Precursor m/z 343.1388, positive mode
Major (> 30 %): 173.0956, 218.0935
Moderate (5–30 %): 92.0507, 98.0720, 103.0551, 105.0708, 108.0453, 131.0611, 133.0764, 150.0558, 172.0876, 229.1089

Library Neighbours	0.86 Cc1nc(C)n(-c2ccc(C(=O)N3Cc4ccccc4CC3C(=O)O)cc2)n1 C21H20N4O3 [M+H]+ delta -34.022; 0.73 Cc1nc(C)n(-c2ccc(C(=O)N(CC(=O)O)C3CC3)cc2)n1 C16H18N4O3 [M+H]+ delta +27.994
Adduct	[M+H]+
Formula	C15H17F3N4O2
Precursor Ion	C15H18F3N4O2+
Fragments	229.1089 C12H13N4O+, 98.0720 C4H8N3+
Smiles	Cc1nc(C)n(-c2ccc(C(=O)N(CCO)CC(F)(F)F)cc2)n1
Instrument	Bruker timsTOF Pro 2
Collision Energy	60 eV
Ccs	184.7
